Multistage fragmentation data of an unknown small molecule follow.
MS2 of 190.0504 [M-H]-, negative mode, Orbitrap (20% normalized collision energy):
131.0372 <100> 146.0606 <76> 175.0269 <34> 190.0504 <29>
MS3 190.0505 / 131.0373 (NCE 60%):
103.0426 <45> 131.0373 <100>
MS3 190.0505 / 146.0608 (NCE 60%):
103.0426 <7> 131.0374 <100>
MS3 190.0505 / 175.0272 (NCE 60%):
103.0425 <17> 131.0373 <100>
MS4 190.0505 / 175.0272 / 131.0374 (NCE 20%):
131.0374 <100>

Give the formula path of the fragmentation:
C10H8NO3-, minus C2H3O2 gives C8H5NO-
C10H8NO3-, minus CO2 gives C9H8NO-
C10H8NO3-, minus CH3 gives C9H5NO3-, minus CO2 gives C8H5NO-
Determine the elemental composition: C10H9NO3. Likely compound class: Organoheterocyclic compounds / Indoles and derivatives. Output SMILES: COc1ccc2[nH]cc(C(=O)O)c2c1.
